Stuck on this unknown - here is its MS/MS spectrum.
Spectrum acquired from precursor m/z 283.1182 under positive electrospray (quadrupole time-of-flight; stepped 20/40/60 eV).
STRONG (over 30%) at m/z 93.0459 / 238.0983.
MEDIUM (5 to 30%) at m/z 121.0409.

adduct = [M+H]+
neutral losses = CH3NO (formamide (or NH3 + CO)) to 238.0983
formula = C15H14N4O2
groups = amide; benzene ring
smiles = Cc1cnc(C(=O)N2c3ccccc3CC2C(N)=O)cn1
